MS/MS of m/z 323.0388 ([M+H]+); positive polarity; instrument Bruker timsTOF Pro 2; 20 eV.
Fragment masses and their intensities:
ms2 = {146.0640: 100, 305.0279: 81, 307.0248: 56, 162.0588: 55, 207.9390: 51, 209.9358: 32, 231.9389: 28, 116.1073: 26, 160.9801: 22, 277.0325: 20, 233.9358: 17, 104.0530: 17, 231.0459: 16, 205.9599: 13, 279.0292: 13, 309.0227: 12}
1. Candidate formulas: C12H16Cl2N2O2S (+1.8 ppm), C10H18Cl2FO4P (+3.6 ppm), C18H10O4S (+4.8 ppm), C11H13ClFN2O4P (+9.2 ppm); 102 CHNOPSFCl formulas within 10 ppm
2. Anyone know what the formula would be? C12H16Cl2N2O2S
3. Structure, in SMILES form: c1c(Cl)cnc(CS(=O)CC(=O)N(CC)CC)c1Cl
4. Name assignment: 2-[(3,5-dichloropyridin-2-yl)methanesulfinyl]-N,N-diethylacetamide
